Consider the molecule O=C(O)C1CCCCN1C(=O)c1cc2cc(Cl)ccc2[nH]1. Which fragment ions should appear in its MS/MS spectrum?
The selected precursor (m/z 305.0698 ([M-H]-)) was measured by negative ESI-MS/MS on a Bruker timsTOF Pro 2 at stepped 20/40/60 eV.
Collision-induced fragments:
114.0341 4 C8H4N-
149.0032 10
150.0114 45 C8H5ClN-
225.1031 4 C14H13N2O-
233.0849 4 C13H14ClN2-
261.0800 100 C14H14ClN2O-
287.0590 3 C15H12ClN2O2-
305.0698 37 C15H14ClN2O3-
Ion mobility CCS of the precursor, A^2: 169.7
